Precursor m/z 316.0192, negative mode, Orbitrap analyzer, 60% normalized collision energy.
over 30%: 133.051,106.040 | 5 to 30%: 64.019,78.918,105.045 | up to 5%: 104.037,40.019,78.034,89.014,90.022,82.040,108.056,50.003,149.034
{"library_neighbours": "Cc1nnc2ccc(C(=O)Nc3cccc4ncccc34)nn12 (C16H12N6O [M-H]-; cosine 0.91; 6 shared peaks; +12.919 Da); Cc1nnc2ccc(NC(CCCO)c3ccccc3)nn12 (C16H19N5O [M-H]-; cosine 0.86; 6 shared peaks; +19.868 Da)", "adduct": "[M-H]-", "neutral_mass": "317.0276", "formula": "C13H12BrN5", "fragments": "133.051 C6H5N4-; 78.918 Br-", "diagnostic_ions": "78.918 = bromide", "smiles": "Cc1nnc2ccc(NCc3ccc(Br)cc3)nn12", "name": "N-[(4-bromophenyl)methyl]-3-methyl-[1,2,4]triazolo[4,3-b]pyridazin-6-amine"}
